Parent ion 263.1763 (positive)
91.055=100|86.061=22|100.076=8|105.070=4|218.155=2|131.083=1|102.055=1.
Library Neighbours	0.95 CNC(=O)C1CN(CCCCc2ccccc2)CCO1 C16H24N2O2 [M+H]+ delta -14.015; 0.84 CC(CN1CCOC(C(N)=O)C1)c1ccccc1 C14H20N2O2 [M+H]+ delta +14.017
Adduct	[M+H]+
Candidate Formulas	C8H22N8S (+0.8 ppm), C12H23FN2O3 (-0.9 ppm), C15H22N2O2 (+3.4 ppm), C14H27ClO2 (-3.6 ppm), C12H26N2O2S (-9.4 ppm); 8 CHNOPSFCl formulas within 10 ppm
Formula	C15H22N2O2
Fragments	105.070 C8H9+, 100.076 C5H10NO+, 91.055 C7H7+, 86.061 C4H8NO+
Smiles	CC(Cc1ccccc1)CN1CCOC(C(N)=O)C1
Instrument	Bruker timsTOF Pro 2
Collision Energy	40 eV
Ccs	156.3
